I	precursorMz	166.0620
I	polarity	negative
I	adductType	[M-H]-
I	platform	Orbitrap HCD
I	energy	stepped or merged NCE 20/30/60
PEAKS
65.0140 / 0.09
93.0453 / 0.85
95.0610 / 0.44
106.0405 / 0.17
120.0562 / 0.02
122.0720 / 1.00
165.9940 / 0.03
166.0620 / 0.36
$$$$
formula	C7H9N3O2
precursor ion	C7H8N3O2-
fragments	122.0720 C6H8N3-; 106.0405 C5H4N3-; 95.0610 C5H7N2-; 93.0453 C5H5N2-
smiles	Cc1cc(NCC(=O)O)ncn1
